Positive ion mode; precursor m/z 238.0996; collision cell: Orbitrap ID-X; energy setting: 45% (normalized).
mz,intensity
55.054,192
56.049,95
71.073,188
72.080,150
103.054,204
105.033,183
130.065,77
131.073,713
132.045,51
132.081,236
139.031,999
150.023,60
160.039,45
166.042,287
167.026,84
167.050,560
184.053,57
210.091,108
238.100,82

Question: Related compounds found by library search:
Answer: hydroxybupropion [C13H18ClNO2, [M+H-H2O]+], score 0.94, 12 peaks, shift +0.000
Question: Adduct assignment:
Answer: [M+H-H2O]+
Question: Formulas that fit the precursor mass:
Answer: C13H18ClNO2 (+1.1 ppm), C12H18NO3P (+1.8 ppm), C9H19FNO4P (-2.7 ppm); 10 CHNOPSFCl formulas within 5 ppm
Question: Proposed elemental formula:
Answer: C13H18ClNO2
Question: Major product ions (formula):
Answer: 166.042 C9H9ClN+; 139.031 C8H8Cl+; 132.081 C9H10N+; 131.073 C9H9N+; 105.033 C7H5O+; 103.054 C8H7+; 71.073 C4H9N+; 55.054 C4H7+
Question: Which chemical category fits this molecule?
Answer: Oxazinanes
Question: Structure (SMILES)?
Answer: CC1NC(C)(C)COC1(O)c1cccc(Cl)c1
Question: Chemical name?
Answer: Radafaxine
